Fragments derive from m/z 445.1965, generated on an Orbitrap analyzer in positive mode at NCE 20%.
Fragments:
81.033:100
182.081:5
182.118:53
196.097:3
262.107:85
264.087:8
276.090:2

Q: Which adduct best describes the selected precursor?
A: [M+H]+
Q: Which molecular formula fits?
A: C23H28N2O7
Q: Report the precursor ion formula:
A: C23H29N2O7+
Q: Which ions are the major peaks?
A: 264.087 C13H14NO5+; 262.107 C14H16NO4+; 182.118 C10H16NO2+; 182.081 C9H12NO3+; 81.033 C5H5O+
Q: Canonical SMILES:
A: COc1cc(NC(=O)C2C3C=CC4(CN(CC5CCCO5)C(=O)C24)O3)cc(OC)c1OC
